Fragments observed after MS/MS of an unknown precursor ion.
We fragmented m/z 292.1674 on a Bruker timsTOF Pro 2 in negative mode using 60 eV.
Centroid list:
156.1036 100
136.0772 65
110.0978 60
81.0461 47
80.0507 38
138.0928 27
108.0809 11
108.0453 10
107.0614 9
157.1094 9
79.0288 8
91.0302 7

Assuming [M-H]-, what neutral mass results? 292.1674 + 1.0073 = 293.1747 Da.
14 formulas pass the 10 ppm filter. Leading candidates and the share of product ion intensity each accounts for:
C8H23N9OS +0.2 ppm, 96%
C15H23N3O3 +2.5 ppm, 100%
C9H24N7O2P +6.0 ppm, 96%
C15H23N3O3 (+2.5 ppm, RDBE 6) gives the best fit to the product ions.
Top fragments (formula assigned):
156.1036 C8H14NO2-, loss of C7H8N2O
138.0928 C8H12NO-, loss of C7H10N2O2
136.0772 C8H10NO-, loss of C7H12N2O2
110.0978 C7H12N-, loss of C8H10N2O3
108.0809 C7H10N-, loss of C8H12N2O3
108.0453 C6H6NO-, loss of C9H16N2O2
107.0614 C6H7N2-, loss of C9H15NO3
81.0461 C4H5N2-, loss of C11H17NO3
80.0507 C5H6N-, loss of C10H16N2O3
Solution: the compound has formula C15H23N3O3 and SMILES O=C(CCc1cnn(C)c1)N1CCCCC1CCC(=O)O.
